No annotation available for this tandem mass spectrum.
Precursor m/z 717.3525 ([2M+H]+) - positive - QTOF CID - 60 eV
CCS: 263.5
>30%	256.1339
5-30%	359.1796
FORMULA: C20H26N2O2S
NAME: 2-{bicyclo[2.2.1]heptan-2-yl}-N-[3-(thiomorpholine-4-carbonyl)phenyl]acetamide
SMILES: O=C(CC1CC2CCC1C2)Nc1cccc(C(=O)N2CCSCC2)c1
